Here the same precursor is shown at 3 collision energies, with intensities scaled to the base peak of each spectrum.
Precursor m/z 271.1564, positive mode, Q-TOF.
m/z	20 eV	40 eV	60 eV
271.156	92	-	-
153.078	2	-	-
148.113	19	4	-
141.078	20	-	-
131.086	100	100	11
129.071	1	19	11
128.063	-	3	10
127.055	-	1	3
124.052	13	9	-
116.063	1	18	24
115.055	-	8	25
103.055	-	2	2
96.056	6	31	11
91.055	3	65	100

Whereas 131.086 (C10H11+) is the most intense fragment under gentle conditions, 91.055 (C7H7+) prevails under harsh ones.
By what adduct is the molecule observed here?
[M+H]+
Top-ranked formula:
C15H18N4O
Predicted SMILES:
CCC1c2ccccc2CN1C(=O)Cc1nc(C)n[nH]1
